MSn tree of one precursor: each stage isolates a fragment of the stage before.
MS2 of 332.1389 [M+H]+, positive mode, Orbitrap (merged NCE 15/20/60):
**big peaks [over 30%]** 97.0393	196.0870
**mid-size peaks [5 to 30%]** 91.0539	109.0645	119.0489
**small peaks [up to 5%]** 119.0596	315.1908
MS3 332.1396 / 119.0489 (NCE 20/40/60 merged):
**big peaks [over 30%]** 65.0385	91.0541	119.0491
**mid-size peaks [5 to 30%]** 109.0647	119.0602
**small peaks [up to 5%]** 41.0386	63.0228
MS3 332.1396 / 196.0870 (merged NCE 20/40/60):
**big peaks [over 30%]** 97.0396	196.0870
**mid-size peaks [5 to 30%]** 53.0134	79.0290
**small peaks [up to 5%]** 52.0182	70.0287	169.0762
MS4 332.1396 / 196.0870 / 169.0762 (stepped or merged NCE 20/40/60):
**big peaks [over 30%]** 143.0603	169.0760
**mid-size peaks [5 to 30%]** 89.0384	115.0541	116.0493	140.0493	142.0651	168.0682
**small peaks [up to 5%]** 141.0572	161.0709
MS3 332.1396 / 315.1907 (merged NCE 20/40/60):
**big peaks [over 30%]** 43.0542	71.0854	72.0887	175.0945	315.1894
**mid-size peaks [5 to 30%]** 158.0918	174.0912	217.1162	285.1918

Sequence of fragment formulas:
C20H18N3O2+, minus C12H11N3O gives C8H7O+
C20H18N3O2+, minus C8H8O2 gives C12H10N3+, minus CHN gives C11H9N2+
Formula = C20H17N3O2
Smiles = Cc1cccc(C(=O)N(C(=O)c2cccc(C)c2)c2ncccn2)c1
